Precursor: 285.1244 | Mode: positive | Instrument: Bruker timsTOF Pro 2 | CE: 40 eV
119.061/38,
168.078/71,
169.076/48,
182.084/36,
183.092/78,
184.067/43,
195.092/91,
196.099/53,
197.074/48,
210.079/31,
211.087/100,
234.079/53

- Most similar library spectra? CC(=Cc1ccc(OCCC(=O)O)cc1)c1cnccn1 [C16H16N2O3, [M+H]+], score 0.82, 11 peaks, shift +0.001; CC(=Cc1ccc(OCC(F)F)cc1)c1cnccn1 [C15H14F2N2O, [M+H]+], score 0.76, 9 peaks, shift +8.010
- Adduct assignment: [M+H]+
- Elemental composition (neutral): C16H16N2O3
- Can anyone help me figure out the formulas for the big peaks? 234.079 C15H10N2O+; 211.087 C13H11N2O+; 210.079 C13H10N2O+; 195.092 C13H11N2+; 183.092 C12H11N2+; 182.084 C12H10N2+; 169.076 C11H9N2+; 119.061 C7H7N2+
- Can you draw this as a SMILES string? CC(=Cc1cccc(OCCC(=O)O)c1)c1cnccn1
